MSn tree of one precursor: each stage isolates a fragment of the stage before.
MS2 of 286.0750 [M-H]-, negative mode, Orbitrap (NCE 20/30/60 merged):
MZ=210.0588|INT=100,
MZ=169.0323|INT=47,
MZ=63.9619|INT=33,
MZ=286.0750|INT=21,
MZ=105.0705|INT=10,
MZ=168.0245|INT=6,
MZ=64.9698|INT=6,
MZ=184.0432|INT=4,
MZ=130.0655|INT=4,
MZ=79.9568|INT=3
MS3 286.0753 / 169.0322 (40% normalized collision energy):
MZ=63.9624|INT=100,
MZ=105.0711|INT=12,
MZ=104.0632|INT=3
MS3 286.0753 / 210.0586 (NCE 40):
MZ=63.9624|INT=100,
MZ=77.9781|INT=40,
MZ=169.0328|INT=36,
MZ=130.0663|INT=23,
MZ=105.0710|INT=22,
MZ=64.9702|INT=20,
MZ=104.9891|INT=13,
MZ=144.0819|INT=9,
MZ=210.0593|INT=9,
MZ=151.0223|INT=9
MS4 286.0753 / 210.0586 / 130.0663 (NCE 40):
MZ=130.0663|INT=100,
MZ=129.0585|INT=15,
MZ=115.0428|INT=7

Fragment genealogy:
C12H16NO5S-, minus C4H7NO3 gives C8H9O2S-
C12H16NO5S-, minus C2H4O3 gives C10H12NO2S-
- Deduce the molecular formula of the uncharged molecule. C12H17NO5S
- Structure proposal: COCC(NS(=O)(=O)c1ccc(C)cc1C)C(=O)O
